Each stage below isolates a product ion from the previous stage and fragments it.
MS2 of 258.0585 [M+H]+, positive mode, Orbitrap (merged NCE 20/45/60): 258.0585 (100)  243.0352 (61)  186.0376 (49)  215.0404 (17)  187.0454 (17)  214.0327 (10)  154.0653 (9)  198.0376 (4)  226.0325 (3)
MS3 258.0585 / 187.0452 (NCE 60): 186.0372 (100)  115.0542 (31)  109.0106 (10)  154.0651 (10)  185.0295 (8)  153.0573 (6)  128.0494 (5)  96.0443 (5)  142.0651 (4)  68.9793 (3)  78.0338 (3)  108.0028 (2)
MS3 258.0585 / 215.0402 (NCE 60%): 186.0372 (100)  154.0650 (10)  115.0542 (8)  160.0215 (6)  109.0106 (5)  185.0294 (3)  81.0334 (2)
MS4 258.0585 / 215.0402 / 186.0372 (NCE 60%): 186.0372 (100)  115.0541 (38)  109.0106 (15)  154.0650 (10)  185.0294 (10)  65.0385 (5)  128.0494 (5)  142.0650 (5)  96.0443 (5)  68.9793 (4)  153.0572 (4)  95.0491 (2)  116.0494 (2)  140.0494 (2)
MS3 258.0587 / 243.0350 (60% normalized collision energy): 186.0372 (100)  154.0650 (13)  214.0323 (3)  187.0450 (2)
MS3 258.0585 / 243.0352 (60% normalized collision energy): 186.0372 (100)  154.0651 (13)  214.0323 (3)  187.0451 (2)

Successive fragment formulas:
C14H12NO2S+, minus C2H3O gives C12H9NOS+, minus CHO gives C11H8NS+
C14H12NO2S+, minus CH3 gives C13H9NO2S+
C14H12NO2S+, minus CH3 gives C13H9NO2S+
Write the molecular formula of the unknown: C14H11NO2S. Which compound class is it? Phenols / Methoxyphenols. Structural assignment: COc1cc(-c2nc3ccccc3s2)ccc1O.
